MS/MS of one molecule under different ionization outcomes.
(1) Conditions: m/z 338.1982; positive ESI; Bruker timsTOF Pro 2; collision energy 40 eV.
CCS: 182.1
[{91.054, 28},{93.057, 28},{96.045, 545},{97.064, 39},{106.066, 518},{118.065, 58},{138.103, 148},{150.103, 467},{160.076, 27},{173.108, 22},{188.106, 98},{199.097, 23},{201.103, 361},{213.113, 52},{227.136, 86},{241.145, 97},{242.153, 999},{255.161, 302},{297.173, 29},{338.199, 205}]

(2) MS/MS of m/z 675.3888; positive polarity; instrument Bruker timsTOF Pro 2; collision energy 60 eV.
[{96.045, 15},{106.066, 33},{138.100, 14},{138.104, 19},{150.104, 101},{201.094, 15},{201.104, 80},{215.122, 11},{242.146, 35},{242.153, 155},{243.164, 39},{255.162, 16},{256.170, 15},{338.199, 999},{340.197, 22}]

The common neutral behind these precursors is 337.1909 from 338.1982 as [M+H]+; 337.1908 from 675.3888 as [2M+H]+.
Formula	C19H23N5O
Fragments	from the [2M+H]+ precursor, 338.199 C19H24N5O+, 201.104 C12H13N2O+, 150.104 C8H12N3+, 106.066 C7H8N+
Smiles	Cc1cc(CNc2ccc(Cc3nnc4n3CCCCC4)cc2)on1
